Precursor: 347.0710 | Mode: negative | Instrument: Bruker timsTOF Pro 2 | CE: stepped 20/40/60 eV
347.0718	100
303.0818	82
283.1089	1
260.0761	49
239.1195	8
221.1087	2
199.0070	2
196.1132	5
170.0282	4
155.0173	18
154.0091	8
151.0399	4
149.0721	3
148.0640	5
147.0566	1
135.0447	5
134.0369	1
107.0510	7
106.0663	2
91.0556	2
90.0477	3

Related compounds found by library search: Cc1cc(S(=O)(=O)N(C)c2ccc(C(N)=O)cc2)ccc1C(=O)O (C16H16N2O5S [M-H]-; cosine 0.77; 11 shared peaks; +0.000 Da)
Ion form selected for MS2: [M-H]-
Give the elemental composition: C16H16N2O5S
Major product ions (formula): 303.0818 C15H15N2O3S-; 260.0761 C14H14NO2S-; 155.0173 C7H7O2S-
Neutral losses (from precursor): CO2 (carbon dioxide) to 303.0818
What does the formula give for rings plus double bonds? 10
Structure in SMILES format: c1(NS(=O)(=O)c2ccc(C(=O)O)c(C)c2)ccc(C(N)=O)cc1C
Identify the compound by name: 4-[(4-carbamoyl-2-methylphenyl)sulfamoyl]-2-methylbenzoic acid
